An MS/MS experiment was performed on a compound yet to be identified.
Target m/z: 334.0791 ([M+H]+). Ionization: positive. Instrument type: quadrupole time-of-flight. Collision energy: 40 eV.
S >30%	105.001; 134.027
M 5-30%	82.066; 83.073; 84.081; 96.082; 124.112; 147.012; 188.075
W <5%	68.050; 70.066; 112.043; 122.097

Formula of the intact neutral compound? C13H17ClFN3O2S
Proposed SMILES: O=S(=O)(C1CC1)N1CCC(Nc2ncc(Cl)cc2F)CC1
